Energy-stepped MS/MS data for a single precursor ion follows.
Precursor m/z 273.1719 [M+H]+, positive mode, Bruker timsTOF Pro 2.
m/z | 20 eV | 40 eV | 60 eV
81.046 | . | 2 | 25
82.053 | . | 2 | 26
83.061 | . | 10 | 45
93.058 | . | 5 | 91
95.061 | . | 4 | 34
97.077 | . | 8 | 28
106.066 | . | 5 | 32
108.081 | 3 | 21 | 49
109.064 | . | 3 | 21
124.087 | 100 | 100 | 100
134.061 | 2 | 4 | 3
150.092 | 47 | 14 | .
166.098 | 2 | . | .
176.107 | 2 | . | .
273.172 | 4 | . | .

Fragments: 150.092 C9H12NO+, 124.087 C6H10N3+, 108.081 C7H10N+, 106.066 C7H8N+, 97.077 C5H9N2+, 95.061 C5H7N2+, 93.058 C6H7N+, 83.061 C4H7N2+
Formula: C15H20N4O
Smiles: CC(CC(=O)N(C)c1ccccc1)Nc1cnn(C)c1
